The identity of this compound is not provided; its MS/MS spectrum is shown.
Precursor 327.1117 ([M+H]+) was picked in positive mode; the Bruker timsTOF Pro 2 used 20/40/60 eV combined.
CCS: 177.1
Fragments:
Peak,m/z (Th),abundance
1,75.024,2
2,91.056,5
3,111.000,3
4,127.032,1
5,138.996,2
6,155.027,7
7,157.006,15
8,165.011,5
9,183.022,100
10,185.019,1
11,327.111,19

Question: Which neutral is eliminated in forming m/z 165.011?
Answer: C6H14N2O3
Question: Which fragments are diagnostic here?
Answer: 91.056 = benzyl/tropylium
Question: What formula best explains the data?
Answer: C15H19ClN2O4
Question: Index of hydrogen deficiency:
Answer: 7
Question: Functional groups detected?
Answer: amide; alcohol; tertiary amine; benzene ring; piperidine; aryl chloride
Question: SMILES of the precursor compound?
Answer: Clc1cc(CN2CCCC(O)(C(N)=O)C2)cc2c1OCCO2
